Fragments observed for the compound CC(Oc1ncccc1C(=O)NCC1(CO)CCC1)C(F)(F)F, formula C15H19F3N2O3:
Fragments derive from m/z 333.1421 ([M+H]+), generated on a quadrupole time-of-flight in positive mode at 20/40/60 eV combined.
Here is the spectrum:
94.029:13 122.024:37 198.036:2 218.044:100 235.070:4 247.070:2 315.132:18 333.143:5
